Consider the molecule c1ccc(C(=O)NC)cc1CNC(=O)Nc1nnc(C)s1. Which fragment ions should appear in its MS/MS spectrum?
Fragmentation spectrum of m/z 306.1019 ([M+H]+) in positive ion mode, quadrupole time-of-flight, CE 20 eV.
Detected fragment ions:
S (> 30 %)	116.028 [C3H6N3S+]
M (5–30 %)	306.102 [C13H16N5O2S+]	275.060 [C12H11N4O2S+]	191.082 [C10H11N2O2+]	165.103 [C9H13N2O+]	160.040 [C9H6NO2+]	148.076 [C9H10NO+]
